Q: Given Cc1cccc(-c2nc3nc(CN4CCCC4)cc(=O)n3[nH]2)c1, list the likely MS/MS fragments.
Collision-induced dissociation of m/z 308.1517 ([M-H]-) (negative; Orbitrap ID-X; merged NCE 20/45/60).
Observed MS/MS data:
│ mz │ intensity │
│ 308.1500 │ 100 │
│ 280.1184 │ 4 │
│ 239.0920 │ 3 │
│ 238.0841 │ 62 │
│ 210.0893 │ 2 │
│ 199.0610 │ 7 │
│ 197.0817 │ 4 │
│ 196.0739 │ 8 │
│ 183.0661 │ 10 │
│ 173.0819 │ 2 │
│ 65.0138 │ 3 │
